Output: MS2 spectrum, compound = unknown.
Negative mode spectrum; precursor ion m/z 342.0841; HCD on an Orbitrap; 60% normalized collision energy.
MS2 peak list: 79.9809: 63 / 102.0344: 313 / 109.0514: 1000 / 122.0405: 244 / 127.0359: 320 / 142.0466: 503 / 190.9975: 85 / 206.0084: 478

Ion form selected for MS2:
[M-H]-
Neutral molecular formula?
C13H15F2N5O2S
Give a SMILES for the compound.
S(=O)(=O)(c1cccc(C(F)F)c1)N1CCN(c2ncn[nH]2)CC1
Compound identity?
1-[3-(difluoromethyl)benzenesulfonyl]-4-(1H-1,2,4-triazol-3-yl)piperazine
